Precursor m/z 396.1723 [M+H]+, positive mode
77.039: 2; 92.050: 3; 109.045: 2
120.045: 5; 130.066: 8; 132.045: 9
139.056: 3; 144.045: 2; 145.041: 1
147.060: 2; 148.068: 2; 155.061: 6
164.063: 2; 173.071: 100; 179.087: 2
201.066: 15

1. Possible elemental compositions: C22H22FN3O3 (+1.3 ppm), C17H26ClN7S (-2.2 ppm), C12H29ClF2N5O3P (-3.6 ppm); 102 CHNOPSFCl formulas within 10 ppm
2. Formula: C22H22FN3O3
3. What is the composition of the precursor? C22H23FN3O3+
4. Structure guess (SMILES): COc1ccc(C2CCCN2C(=O)CCc2nc3ccccc3c(=O)[nH]2)cc1F
5. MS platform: Bruker timsTOF Pro 2
6. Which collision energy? 60 eV
7. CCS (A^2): 197.8
